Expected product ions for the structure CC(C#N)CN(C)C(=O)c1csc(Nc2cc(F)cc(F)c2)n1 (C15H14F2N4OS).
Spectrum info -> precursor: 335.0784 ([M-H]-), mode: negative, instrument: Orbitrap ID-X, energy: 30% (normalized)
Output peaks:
|ProductMz|Relative intensity|
|:---|:---|
|268.0356|100|
|169.9875|18|
|211.0141|17|
|177.0264|14|
|335.0780|12|
|153.0265|11|
